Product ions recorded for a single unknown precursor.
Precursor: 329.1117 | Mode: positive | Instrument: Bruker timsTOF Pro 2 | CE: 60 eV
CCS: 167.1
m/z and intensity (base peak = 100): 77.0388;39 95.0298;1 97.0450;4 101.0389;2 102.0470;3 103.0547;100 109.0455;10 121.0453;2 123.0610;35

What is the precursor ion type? [M+H]+. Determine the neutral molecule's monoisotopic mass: 328.1035. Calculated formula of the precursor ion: C15H16F3N2O3+. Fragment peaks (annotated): 103.0547 C8H7+, 102.0470 C8H6+, 97.0450 C6H6F+, 77.0388 C6H5+. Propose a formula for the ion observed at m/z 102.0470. C8H6+. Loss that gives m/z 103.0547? C7H9F3N2O3. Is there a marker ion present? 77.0388 = phenyl. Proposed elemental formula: C15H15F3N2O3. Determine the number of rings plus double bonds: 8. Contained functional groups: amide, benzene ring, aryl fluoride. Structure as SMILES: Cc1onc(OC(F)F)c1NC(=O)CC(C)c1ccccc1F.
